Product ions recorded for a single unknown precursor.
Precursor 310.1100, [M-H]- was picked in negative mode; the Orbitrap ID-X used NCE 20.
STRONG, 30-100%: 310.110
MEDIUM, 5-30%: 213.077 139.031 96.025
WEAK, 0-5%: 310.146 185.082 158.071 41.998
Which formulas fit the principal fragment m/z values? 213.077 C11H9N4O-, 139.031 C9H3N2-, 96.025 C5H3FN-
If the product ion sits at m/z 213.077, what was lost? C5H4FN
Anyone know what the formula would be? C16H14FN5O
rdbe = 12
Deduced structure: c1ccnc(-c2cnn(C)c2)c1CNC(=O)c1cncc(F)c1
